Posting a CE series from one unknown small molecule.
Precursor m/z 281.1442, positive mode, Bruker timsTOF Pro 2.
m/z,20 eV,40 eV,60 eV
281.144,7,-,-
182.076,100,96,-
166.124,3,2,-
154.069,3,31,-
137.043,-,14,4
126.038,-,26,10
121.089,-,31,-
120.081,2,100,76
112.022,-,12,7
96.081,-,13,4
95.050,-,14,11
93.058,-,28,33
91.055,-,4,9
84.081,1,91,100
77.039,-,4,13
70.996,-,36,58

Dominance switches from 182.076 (C8H12N3S+) to 84.081 (C5H10N+) across the collision energy range.
Adduct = [M+H]+
Fragments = 182.076 C8H12N3S+, 121.089 C8H11N+, 120.081 C8H10N+, 96.081 C6H10N+, 95.050 C6H7O+, 93.058 C6H7N+, 84.081 C5H10N+, 77.039 C6H5+
Formula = C13H20N4OS
Smiles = O=C(NCC1CC1)C1(NCc2csnn2)CCCC1
